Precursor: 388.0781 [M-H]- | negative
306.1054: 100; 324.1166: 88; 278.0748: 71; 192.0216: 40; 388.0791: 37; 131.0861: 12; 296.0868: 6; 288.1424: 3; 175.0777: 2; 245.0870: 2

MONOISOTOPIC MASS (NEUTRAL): 389.0852
Molecular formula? C20H20ClNO3S
MS2 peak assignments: 324.1166 C20H19ClNO-; 306.1054 C20H17ClN-; 278.0748 C18H13ClN-
Structure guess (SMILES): CN(C(=O)c1ccc(C2CCC2)cc1)C1CS(=O)(=O)c2ccc(Cl)cc21
Instrument: Bruker timsTOF Pro 2
CE: stepped 20/40/60 eV
CCS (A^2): 185.3
